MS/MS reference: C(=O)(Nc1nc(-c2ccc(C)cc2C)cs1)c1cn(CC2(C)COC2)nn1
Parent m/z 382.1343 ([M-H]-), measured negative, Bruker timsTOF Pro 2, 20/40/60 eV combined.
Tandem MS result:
mass	rel_int	ion
161.043	4
168.069	2
187.033	2	C10H7N2S-
188.054	7	C11H10NS-
202.057	15	C11H10N2S-
203.065	100	C11H11N2S-
210.103	2
227.065	25
296.122	8
354.128	10
382.133	10	C19H20N5O2S-
Ion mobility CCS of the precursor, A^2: 209.1
